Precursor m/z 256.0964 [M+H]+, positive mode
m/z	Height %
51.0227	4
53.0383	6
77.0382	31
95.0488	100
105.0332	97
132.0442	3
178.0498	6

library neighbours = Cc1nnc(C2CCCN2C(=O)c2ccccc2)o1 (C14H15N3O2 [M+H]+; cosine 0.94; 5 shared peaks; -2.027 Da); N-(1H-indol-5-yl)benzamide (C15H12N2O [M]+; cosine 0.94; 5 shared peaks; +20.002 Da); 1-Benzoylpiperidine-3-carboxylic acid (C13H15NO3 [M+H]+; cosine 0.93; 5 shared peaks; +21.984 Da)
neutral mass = 255.0895
formula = C15H13NO3
fragments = 178.0498 C9H8NO3+, 105.0332 C7H5O+, 77.0382 C6H5+, 53.0383 C4H5+, 51.0227 C4H3+
neutral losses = C6H6 (benzene) to 178.0498
class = Organic oxygen compounds > Organooxygen compounds > Carbonyl compounds
smiles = O=C(c1ccccc1)c1ccc2n1CCC2C(=O)O
name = Ketorolac
instrument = Orbitrap ID-X
collision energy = 60% (normalized)
